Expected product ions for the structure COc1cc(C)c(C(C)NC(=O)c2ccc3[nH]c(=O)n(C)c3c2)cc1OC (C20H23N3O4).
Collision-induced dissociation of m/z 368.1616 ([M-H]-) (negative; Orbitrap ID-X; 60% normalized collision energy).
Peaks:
41.9981 294 CNO-
123.0445 208
132.0324 103 C7H4N2O-
133.0652 94 C9H9O-
135.0194 68
146.0479 999 C8H6N2O-
147.0557 361 C8H7N2O-
149.0350 340
149.0478 158
163.0140 67
164.0709 502
190.0614 181 C9H8N3O2-
